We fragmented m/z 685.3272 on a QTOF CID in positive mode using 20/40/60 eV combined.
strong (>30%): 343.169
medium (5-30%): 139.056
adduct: [2M+H]+
formula: C17H19FN6O
fragments: 139.056 C8H8FO+
rdbe: 11
smiles: COc1ccc(CN2CCN(c3ccc4nncn4n3)CC2)cc1F
name: 1-[(3-fluoro-4-methoxyphenyl)methyl]-4-{[1,2,4]triazolo[4,3-b]pyridazin-6-yl}piperazine
